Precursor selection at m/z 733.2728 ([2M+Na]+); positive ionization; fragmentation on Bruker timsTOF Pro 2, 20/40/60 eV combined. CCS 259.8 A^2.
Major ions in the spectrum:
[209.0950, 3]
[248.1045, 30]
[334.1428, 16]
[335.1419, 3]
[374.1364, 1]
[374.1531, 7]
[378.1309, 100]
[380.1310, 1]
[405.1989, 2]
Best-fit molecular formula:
C20H21NO5
Chemical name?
2-({[4-(2,3-dihydro-1-benzofuran-5-yl)phenyl]methyl}carbamoyl)-2-methoxy-2-methylacetic acid
Compound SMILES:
COC(C)(C(=O)O)C(=O)NCc1ccc(-c2ccc3c(c2)CCO3)cc1
